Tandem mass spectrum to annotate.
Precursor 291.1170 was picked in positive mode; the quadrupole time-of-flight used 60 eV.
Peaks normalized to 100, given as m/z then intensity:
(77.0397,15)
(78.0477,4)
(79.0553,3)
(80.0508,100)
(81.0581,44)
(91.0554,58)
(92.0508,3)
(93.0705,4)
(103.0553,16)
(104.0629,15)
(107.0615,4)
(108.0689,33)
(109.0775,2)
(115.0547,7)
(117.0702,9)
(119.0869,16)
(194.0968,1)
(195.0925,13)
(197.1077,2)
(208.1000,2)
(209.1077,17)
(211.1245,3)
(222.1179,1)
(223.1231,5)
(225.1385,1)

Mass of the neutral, [M+H]+ basis: 291.1170 - 1.0073 = 290.1097 Da
Tolerance 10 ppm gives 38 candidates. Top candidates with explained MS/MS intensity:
C10H13F3N6O -2.0 ppm, 100%
C15H18N2O2S +2.8 ppm, 100%
C7H14F4N6O2 -5.9 ppm, 100%
Coverage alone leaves C15H18N2O2S and C10H13F3N6O tied. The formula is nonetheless C15H18N2O2S (+2.8 ppm, RDBE 8).
Fragment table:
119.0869 C9H11+, loss of C6H8N2O2S
108.0689 C6H8N2+, loss of C9H11O2S
104.0629 C8H8+, loss of C7H11N2O2S
103.0553 C8H7+, loss of C7H12N2O2S
80.0508 C5H6N+, loss of C10H13NO2S
Structure: Cc1ccnc(NS(=O)(=O)c2ccc(C)c(C)c2C)c1 (C15H18N2O2S).
